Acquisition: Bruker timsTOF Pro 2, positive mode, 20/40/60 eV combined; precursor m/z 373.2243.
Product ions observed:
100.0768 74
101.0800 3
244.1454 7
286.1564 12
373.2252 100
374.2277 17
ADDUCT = [M+H]+
FORMULA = C20H28N4O3
GROUPS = amide; tertiary amine; nitrile; morpholine
SMILES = C1CCc2c(C#N)c(NC(=O)CN3CCOCC3)n(CC3CCCO3)c2C1
